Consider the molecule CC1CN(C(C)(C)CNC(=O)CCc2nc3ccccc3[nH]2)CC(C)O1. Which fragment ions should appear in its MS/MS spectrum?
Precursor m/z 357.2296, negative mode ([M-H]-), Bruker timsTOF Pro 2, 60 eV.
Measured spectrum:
DOMINANT, > 30 %: 143.061 [C9H7N2-]. INTERMEDIATE, 5–30 %: 117.046 [C7H5N2-] 130.054 [C8H6N2-] 171.057 [C10H7N2O-].
